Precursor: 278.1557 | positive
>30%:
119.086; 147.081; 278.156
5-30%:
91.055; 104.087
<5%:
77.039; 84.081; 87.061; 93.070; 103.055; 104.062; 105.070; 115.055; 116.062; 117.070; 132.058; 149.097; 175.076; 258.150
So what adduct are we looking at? [M+H]+. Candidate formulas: C16H20FNO2 (+2.2 ppm), C11H21ClFN5 (+5.3 ppm), C16H23NOS (-5.8 ppm), C13H24FNO2S (-9.9 ppm); 12 CHNOPSFCl formulas within 10 ppm. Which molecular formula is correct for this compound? C16H20FNO2. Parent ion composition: C16H21FNO2+. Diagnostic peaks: 91.055 = benzyl/tropylium. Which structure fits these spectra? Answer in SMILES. Cc1cc2c(cc1C)C(C(=O)NC1CC(C)(F)C1)CO2. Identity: N-(3-fluoro-3-methylcyclobutyl)-5,6-dimethyl-2,3-dihydro-1-benzofuran-3-carboxamide. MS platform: Bruker timsTOF Pro 2. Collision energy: stepped 20/40/60 eV. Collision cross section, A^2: 169.7.
